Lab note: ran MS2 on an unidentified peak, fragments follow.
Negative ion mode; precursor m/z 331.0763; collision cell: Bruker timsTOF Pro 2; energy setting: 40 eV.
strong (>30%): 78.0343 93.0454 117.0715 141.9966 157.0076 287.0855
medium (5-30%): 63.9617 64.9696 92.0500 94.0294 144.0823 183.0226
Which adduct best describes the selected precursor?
[M-H]-
Formula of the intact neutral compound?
C16H16N2O4S
SMILES:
O=C(O)c1ccc(S(=O)(=O)NCC2CC2c2ccccc2)cn1
Which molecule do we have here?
5-({[(1S,2S)-2-phenylcyclopropyl]methyl}sulfamoyl)pyridine-2-carboxylic acid
